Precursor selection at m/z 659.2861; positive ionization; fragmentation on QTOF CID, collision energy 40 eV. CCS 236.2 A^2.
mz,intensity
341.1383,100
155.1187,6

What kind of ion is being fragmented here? [2M+Na]+
Mass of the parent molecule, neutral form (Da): 318.1492
What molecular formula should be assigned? C16H19FN4O2
Fragment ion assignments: 341.1383 C16H19FN4NaO2+; 155.1187 C8H15N2O+
Identify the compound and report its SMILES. CNC(=O)C1CCCN(Cc2nc(-c3ccc(F)cc3)no2)C1
